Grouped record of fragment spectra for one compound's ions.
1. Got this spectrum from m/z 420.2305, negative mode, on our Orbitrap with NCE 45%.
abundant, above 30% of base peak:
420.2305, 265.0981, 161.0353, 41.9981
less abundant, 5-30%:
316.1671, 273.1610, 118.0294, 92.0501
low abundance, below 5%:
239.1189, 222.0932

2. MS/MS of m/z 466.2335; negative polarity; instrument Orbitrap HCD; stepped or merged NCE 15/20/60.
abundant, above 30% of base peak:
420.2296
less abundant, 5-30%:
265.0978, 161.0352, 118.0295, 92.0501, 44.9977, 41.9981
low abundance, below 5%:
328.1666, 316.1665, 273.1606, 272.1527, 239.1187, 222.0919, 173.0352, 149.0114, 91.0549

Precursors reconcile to 421.2378 from 420.2305 as [M-H]-; 421.2353 from 466.2335 as [M+HCOO]-.
Provide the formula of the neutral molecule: C25H31N3O3
Annotate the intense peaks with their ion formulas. from the [M+HCOO]- precursor, 420.2296 C25H30N3O3-, 265.0978 C16H13N2O2-, 161.0352 C8H5N2O2-, 92.0501 C6H6N-, 41.9981 CNO-
Putative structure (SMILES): C(=O)(NCCc1ccccc1)c1ccc(NC(=O)N2CCC(C3CCOCC3)C2)cc1
